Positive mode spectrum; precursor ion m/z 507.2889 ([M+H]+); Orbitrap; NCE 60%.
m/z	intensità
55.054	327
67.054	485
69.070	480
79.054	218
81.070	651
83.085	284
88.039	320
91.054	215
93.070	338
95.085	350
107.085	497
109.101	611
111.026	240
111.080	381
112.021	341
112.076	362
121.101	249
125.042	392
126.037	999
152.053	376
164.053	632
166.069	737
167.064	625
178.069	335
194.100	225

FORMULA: C27H42N2O5S
FRAGMENTS: 126.037 C6H8NS+
SMILES: CC(=Cc1csc(C)n1)C1CC2OC2(C)CCCC(C)C(O)C(C)C(=O)C(C)(C)C(O)CC(=O)N1
NAME: Ixabepilone
